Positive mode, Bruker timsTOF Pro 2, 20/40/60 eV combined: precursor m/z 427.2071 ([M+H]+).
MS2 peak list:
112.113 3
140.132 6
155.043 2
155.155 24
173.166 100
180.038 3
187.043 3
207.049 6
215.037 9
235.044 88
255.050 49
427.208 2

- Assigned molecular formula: C19H25F3N6O2
- Give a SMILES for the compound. CC1CN(CC(C)(C)O)CCN1C(=O)Nc1ccn(-c2ncccc2C(F)(F)F)n1
